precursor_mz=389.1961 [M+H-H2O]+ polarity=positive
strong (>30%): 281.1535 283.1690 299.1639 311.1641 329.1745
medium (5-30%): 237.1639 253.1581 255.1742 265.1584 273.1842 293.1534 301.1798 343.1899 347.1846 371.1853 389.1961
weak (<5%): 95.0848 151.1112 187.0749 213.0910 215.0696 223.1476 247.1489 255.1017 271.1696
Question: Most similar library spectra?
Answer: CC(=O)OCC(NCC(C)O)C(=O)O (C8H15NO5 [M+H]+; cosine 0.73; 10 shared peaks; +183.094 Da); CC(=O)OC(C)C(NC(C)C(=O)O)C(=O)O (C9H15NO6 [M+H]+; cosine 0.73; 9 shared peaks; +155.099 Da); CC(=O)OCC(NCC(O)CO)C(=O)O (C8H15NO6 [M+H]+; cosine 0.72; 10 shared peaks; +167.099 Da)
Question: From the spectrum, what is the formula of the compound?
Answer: C22H30O7
Question: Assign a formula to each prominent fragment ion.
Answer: 329.1745 C20H25O4+; 311.1641 C20H23O3+; 299.1639 C19H23O3+
Question: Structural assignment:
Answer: C=C1C(=O)C23C(O)C1CCC2C12COC3(O)C(O)C1C(C)(C)CCC2OC(C)=O
Question: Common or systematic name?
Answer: Lasiokaurin
Question: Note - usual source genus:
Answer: Isodon
Question: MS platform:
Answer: Orbitrap ID-X
Question: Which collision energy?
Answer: 15% (normalized)
